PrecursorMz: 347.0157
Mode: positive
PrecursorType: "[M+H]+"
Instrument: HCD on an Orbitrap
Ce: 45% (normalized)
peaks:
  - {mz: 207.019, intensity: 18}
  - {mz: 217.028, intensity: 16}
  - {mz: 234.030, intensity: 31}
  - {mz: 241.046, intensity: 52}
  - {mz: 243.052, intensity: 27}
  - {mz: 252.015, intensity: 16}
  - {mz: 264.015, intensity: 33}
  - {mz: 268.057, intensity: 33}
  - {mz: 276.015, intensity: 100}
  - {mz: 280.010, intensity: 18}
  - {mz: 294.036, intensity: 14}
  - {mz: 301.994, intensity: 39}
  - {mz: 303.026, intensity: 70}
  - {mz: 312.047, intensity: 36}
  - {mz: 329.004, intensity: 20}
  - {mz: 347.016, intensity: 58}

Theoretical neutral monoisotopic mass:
346.0081
Assigned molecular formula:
C12H6ClF3N4O3
What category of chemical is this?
Benzimidazoles
Which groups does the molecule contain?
carboxylic acid, benzene ring, imidazole, pyrazole, trifluoromethyl, aryl chloride
Inferred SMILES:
O=C(O)c1cnn(-c2nc3cc(OC(F)(F)F)c(Cl)cc3[nH]2)c1
